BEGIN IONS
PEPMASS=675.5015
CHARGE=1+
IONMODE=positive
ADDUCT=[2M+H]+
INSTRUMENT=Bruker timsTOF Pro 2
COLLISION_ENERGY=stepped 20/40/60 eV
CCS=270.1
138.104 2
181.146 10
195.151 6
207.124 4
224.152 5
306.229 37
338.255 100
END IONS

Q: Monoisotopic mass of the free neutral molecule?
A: 337.2478
Q: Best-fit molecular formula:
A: C17H31N5O2
Q: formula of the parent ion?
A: C34H63N10O4+
Q: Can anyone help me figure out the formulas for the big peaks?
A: 338.255 C17H32N5O2+; 306.229 C16H28N5O+; 224.152 C10H18N5O+; 207.124 C10H15N4O+; 181.146 C9H17N4+
Q: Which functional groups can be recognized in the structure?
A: methoxy; urea
Q: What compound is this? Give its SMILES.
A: CCC(CC)(CNC(=O)N1CCn2c(C(C)C)nnc2C1C)OC
